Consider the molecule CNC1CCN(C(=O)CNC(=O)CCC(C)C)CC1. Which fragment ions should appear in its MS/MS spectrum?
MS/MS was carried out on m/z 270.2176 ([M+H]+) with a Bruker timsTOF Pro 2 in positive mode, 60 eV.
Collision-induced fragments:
above 30% of base peak: 84.0811,81.0702 | 5-30%: 82.0650,79.0547 | below 5%: 115.1236,71.0850,70.0647
